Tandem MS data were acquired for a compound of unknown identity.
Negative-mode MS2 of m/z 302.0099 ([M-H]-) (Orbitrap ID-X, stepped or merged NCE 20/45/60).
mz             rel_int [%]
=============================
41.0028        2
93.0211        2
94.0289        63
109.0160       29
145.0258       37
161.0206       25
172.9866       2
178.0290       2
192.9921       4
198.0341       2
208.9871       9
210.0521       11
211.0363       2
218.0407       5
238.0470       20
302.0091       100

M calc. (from [M-H]-): 302.0099 + 1.0073 = 303.0172 Da
Against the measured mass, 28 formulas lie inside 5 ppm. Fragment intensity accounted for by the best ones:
C10H5N7O3S -0.9 ppm, 95%
C7H9ClF3N5OS +1.1 ppm, 85%
C6H9F3N5O2PS +1.7 ppm, 95%
C12H8F3NO3S -1.7 ppm, 99%
C9H6F5NO5 +1.9 ppm, 81%
The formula C12H8F3NO3S best accounts for the observed fragments, at -1.7 ppm and RDBE 8.
Fragment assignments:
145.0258 C7H4F3-, loss of C5H3NO3S
94.0289 C5H4NO-, loss of C7H3F3O2S
Proposed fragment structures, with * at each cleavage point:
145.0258 *c1cccc(C(F)(F)F)c1
94.0289 *c1ccc(O)cn1
Identified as O=S(=O)(c1cccc(C(F)(F)F)c1)c1ccc(O)cn1 (molecular formula C12H8F3NO3S).
Remember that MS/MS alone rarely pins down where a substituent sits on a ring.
